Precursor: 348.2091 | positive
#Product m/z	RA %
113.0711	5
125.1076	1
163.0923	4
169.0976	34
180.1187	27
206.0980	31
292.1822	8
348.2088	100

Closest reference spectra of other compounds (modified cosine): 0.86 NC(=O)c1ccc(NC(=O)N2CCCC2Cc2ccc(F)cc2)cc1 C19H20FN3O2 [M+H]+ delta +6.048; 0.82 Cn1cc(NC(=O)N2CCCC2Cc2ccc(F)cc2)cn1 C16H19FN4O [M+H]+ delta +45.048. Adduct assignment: [M+H]+. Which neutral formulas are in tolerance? C10H28F2N7O2P (+2.3 ppm), C19H26FN3O2 (+2.6 ppm), C13H28F3N3O4 (-3.9 ppm), C16H30ClF4N (+4.4 ppm), C16H30FN3O2S (-7.1 ppm); 28 CHNOPSFCl formulas within 10 ppm. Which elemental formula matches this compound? C19H26FN3O2. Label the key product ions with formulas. 292.1822 C16H23FN3O+, 206.0980 C12H13FNO+, 180.1187 C11H15FN+, 169.0976 C8H13N2O2+, 113.0711 C5H9N2O+. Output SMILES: c1c(F)cccc1C1CCN(C(=O)NC2CCN(C(=O)CC)C2)CC1. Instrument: Bruker timsTOF Pro 2. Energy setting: 20 eV. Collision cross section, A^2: 189.3.
